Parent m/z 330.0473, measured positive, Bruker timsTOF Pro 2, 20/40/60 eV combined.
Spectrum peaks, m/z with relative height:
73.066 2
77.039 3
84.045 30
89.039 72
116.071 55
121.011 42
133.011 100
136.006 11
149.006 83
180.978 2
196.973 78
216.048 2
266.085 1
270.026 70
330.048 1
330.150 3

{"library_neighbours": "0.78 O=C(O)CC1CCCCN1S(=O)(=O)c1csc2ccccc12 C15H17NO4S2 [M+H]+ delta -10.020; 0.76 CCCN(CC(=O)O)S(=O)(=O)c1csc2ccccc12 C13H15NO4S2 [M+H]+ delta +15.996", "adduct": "[M+H]+", "candidate_formulas": "C13H15NO5S2 (+2.6 ppm), C8H16ClN5O3S2 (+5.2 ppm), C7H11F4NO9 (+9.2 ppm); 91 CHNOPSFCl formulas within 10 ppm", "formula": "C13H15NO5S2", "precursor_ion": "C13H16NO5S2+", "rdbe": "7", "groups": "ester; alcohol; methoxy; sulfonamide; benzene ring; thiophene", "smiles": "COC(=O)C(C)(CO)NS(=O)(=O)c1csc2ccccc12", "name": "methyl 2-(1-benzothiophene-3-sulfonamido)-3-hydroxy-2-methylpropanoate"}
